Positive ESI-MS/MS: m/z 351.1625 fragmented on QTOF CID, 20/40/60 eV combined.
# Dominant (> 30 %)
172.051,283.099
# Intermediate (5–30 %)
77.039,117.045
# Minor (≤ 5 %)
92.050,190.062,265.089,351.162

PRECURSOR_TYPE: [M+H]+. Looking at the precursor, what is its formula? C20H20FN4O+. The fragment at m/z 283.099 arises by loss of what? C5H8. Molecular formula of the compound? C20H19FN4O. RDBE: 13. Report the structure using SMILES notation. O=C(c1ncn(-c2ccccc2)n1)N(c1cccc(F)c1)C1CCCC1.
